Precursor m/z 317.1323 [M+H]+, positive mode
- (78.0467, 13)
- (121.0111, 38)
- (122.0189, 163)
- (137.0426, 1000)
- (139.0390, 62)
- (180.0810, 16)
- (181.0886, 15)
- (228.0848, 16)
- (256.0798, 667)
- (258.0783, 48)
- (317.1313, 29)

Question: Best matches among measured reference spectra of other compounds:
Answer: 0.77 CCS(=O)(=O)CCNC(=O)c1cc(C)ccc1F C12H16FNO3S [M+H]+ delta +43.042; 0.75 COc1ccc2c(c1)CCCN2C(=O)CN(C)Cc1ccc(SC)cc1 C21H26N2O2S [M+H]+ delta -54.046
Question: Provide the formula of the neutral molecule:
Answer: C17H20N2O2S
Question: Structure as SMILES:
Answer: CSc1ccc(CNc2cccc(C(=O)NCCO)c2)cc1
Question: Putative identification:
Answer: N-(2-hydroxyethyl)-3-({[4-(methylsulfanyl)phenyl]methyl}amino)benzamide
Question: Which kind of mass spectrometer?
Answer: Bruker timsTOF Pro 2
Question: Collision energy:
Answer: stepped 20/40/60 eV
Question: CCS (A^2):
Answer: 171.8
